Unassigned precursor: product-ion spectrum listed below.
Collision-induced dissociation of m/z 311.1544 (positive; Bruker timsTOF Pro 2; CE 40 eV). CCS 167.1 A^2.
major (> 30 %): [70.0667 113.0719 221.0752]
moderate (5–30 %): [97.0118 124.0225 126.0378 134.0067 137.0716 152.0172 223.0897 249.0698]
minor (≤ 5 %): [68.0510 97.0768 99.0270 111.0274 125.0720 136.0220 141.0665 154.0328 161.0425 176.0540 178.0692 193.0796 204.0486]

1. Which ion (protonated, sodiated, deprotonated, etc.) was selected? [M+H]+
2. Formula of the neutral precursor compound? C14H22N4O2S
3. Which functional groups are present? amide; tertiary amine; urea; pyrrolidine; thiophene
4. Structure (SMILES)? C1(C(N)=O)CCCN1C(=O)NCC(c1cccs1)N(C)C
